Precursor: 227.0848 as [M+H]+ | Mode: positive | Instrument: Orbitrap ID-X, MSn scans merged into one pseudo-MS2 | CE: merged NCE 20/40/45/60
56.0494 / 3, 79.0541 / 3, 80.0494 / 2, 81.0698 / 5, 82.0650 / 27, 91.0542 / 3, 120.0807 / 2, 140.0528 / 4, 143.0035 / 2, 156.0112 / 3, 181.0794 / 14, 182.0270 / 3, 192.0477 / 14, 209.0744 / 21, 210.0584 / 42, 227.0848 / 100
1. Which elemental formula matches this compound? C10H14N2O2S
2. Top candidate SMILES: O=C(O)c1csc(CC2CCNCC2)n1
